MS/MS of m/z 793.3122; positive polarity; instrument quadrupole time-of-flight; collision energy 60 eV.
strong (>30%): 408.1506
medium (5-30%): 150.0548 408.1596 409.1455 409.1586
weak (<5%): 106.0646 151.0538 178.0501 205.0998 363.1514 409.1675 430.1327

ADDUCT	[2M+Na]+
FORMULA	C18H22F3N3O3
PRECURSOR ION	C36H44F6N6NaO6+
SMILES	N1(c2cccc(C(F)(F)F)c2)CCN(C(=O)CN2CCCC2C(=O)O)CC1
